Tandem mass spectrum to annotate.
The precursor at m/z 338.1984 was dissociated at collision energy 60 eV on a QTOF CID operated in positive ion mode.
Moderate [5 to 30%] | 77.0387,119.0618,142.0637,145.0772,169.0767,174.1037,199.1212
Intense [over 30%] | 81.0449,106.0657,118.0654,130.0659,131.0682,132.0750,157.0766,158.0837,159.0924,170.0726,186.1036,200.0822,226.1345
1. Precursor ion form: [M+H]+
2. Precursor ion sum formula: C19H24N5O+
3. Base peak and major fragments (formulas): 186.1036 C11H12N3+, 159.0924 C10H11N2+, 81.0449 C4H5N2+
4. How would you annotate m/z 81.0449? C4H5N2+
5. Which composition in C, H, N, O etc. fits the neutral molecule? C19H23N5O
6. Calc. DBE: 11
7. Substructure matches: amide; benzene ring; pyrazole
8. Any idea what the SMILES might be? Cc1c(C(C)(C)C)nn(-c2ccccc2)c1NC(=O)Cn1cccn1
